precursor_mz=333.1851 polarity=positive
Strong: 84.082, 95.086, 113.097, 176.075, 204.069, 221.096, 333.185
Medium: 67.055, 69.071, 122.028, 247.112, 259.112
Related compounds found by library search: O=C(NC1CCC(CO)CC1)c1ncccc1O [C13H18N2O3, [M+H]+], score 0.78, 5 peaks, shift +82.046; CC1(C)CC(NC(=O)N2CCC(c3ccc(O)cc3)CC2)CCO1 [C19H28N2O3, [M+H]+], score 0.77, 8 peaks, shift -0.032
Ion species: [M+H]+
What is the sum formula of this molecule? C15H28N2O4S
Key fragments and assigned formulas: 247.112 C10H19N2O3S+, 221.096 C8H17N2O3S+, 204.069 C8H14NO3S+, 176.075 C7H14NO2S+, 122.028 C3H8NO2S+, 113.097 C7H13O+, 95.086 C7H11+, 84.082 C5H10N+
Which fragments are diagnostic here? 84.082 = tetrahydropyridinium (piperidine type)
Which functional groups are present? amide, sulfonamide, piperidine
Structural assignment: CCS(=O)(=O)N1CCC(C(=O)NC2CCOC(C)(C)C2)CC1
Which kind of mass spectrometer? Bruker timsTOF Pro 2
Energy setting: stepped 20/40/60 eV
Collision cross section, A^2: 171.9
